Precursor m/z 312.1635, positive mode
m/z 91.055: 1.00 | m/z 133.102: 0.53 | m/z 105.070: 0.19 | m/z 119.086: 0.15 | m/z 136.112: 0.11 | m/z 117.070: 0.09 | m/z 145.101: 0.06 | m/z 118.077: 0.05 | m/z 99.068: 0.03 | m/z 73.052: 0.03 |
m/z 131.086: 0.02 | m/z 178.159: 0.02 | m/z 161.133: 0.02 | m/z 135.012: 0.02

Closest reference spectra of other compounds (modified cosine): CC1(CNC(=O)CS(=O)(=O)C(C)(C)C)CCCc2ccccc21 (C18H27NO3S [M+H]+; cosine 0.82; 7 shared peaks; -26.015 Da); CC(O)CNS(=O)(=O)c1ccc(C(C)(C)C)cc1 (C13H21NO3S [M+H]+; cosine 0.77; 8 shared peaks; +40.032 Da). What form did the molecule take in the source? [M+H]+. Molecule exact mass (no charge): 311.1555. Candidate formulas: C16H25NO3S (+2.3 ppm), C12H24F2N3O2P (-3.8 ppm), C14H22FN5S (-5.7 ppm), C8H22ClN9O2 (-7.3 ppm), C13H29NO3S2 (-8.6 ppm); 23 CHNOPSFCl formulas within 10 ppm. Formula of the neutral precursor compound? C16H25NO3S. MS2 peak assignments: 145.101 C11H13+, 136.112 C9H14N+, 133.102 C10H13+, 119.086 C9H11+, 118.077 C9H10+, 117.070 C9H9+, 105.070 C8H9+, 91.055 C7H7+. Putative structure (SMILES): CCS(=O)(=O)CC(=O)NCCCc1ccc(C(C)C)cc1. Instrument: Bruker timsTOF Pro 2. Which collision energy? 40 eV. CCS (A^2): 169.2.
